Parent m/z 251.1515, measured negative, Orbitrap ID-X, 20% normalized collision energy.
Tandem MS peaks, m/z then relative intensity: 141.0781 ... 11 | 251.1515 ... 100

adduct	[M-H]-
formula	C12H20N4O2
fragments	141.0781 C5H9N4O-
smiles	O=C(NCCCc1n[nH]c(=O)[nH]1)C1CCCCC1
